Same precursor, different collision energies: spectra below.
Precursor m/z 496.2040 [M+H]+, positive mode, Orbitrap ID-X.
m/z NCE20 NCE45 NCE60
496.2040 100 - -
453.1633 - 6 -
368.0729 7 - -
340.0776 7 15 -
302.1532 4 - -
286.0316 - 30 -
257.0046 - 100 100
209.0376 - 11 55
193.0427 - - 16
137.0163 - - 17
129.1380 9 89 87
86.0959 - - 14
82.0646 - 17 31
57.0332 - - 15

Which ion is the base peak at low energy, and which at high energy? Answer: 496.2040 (C22H34N5O4S2+) and 257.0046 (C9H9N2O3S2+), respectively.
1. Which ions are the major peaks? 340.0776 C14H18N3O3S2+; 286.0316 C10H12N3O3S2+; 257.0046 C9H9N2O3S2+; 193.0427 C9H9N2OS+; 137.0163 C6H5N2S+; 129.1380 C7H17N2+; 86.0959 C5H12N+; 82.0646 C5H8N+
2. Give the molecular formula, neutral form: C22H33N5O4S2
3. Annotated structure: CCCN1CCN(C(=O)C2CCN(S(=O)(=O)c3cc(-c4noc(CC)n4)sc3C)CC2)CC1
